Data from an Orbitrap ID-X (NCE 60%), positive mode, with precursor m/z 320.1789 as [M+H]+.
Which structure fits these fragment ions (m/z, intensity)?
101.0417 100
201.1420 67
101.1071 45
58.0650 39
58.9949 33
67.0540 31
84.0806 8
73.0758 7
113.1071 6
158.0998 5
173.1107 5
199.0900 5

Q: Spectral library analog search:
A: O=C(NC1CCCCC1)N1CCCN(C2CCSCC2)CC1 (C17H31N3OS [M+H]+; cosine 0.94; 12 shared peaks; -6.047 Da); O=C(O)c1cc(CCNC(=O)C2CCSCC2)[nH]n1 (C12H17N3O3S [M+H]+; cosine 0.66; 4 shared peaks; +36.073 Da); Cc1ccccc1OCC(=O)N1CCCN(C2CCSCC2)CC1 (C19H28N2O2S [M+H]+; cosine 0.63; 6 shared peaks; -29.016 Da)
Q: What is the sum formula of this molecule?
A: C17H25N3OS
Q: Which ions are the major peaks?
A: 201.1420 C10H21N2S+, 101.1071 C5H13N2+, 101.0417 C5H9S+
Q: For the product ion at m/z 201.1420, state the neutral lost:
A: C7H5NO
Q: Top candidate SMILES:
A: O=C(Nc1ccccc1)N1CCCN(C2CCSCC2)CC1
